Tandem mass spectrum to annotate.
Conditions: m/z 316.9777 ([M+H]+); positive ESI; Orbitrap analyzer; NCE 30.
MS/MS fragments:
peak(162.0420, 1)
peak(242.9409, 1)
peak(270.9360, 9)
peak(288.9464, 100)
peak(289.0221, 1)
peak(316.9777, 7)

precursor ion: C10H10IN2O2+
formula: C10H9IN2O2
smiles: CCOC(=O)c1cn2cc(I)ccc2n1
